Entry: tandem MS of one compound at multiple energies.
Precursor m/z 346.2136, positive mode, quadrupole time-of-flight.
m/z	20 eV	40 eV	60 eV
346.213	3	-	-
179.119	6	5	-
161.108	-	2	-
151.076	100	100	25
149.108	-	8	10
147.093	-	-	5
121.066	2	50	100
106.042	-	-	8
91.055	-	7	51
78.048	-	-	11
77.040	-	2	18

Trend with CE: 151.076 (C9H11O2+) dominant early, 121.066 (C8H9O+) dominant late.
ADDUCT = [M+H]+
FRAGMENTS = 151.076 C9H11O2+; 149.108 C9H13N2+; 121.066 C8H9O+; 91.055 C7H7+; 78.048 C6H6+; 77.040 C6H5+
FORMULA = C19H27N3O3
SMILES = C(NCc1ccc(OC)cc1OC)(c1nccn1C)C1CCOCC1
